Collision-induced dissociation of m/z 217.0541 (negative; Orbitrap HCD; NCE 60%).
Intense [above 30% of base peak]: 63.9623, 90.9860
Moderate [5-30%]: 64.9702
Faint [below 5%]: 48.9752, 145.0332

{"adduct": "[M-H]-", "candidate_formulas": "C9H14O4S (+0.4 ppm), C7H8F2N4O2 (-0.7 ppm), C12H11ClN2 (+1.4 ppm); 6 CHNOPSFCl formulas within 5 ppm", "formula": "C9H14O4S", "fragments": "90.9860 C2H3O2S-; 64.9702 HO2S-; 63.9623 O2S-", "smiles": "C1CC2CC(C)(C(=O)O)CC1S2(=O)=O"}
